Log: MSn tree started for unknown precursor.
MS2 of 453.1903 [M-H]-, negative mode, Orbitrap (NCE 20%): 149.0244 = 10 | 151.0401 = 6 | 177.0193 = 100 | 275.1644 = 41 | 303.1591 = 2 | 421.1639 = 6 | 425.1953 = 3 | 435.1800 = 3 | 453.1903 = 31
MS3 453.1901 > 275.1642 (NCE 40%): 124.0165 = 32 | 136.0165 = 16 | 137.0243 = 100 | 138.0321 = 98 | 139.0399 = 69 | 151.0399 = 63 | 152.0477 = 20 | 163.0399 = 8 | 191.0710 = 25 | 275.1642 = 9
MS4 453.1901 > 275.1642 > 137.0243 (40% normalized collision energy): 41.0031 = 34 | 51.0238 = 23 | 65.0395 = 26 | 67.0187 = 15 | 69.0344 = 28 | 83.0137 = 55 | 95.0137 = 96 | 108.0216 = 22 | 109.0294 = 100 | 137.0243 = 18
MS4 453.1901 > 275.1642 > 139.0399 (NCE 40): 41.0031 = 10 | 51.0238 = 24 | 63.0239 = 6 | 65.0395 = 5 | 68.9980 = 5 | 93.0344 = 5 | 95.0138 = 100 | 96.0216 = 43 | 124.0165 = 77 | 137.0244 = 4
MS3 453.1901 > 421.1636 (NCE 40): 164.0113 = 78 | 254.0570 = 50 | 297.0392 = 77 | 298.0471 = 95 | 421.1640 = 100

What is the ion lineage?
C26H29O7- -(C9H6O4)-> C17H23O3- -(C10H18)-> C7H5O3-
C26H29O7- -(C9H6O4)-> C17H23O3- -(C10H16)-> C7H7O3-
C26H29O7- -(CH4O)-> C25H25O6-
State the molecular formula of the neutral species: C26H30O7
Natural-product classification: Shikimates and Phenylpropanoids > Flavonoids
Proposed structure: CC(=C)C(CC=C(C)C)Cc1c(O)cc(OC)c2c1OC(c1ccc(O)cc1O)C(O)C2=O
Name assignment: Kushenol I
